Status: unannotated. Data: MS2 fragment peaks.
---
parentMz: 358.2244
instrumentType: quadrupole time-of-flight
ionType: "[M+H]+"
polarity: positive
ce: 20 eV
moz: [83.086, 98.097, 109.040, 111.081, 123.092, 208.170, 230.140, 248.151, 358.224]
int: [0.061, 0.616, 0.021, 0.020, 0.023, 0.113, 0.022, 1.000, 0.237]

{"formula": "C19H27N5O2", "smiles": "Cn1cc(-c2nc(C3CCCCCN3C(=O)C3CCCCC3)no2)cn1"}
